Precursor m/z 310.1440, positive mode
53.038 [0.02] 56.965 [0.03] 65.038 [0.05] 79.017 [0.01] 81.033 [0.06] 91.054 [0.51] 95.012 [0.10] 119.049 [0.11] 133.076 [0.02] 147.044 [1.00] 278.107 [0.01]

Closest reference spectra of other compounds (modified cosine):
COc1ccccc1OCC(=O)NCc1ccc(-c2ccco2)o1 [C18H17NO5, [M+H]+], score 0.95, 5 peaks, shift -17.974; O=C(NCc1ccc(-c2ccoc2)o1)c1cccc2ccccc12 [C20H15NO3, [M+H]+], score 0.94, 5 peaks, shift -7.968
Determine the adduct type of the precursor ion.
[M+H]+
What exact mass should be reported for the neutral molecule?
309.1365
Molecular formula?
C19H19NO3
Elemental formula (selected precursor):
C19H20NO3+
Main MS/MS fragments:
147.044 C9H7O2+; 119.049 C8H7O+; 91.054 C7H7+; 81.033 C5H5O+; 65.038 C5H5+
Structural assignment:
CCC(C(=O)NCc1ccc(-c2ccoc2)o1)c1ccccc1
Which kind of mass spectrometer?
Orbitrap ID-X
Collision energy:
NCE 60
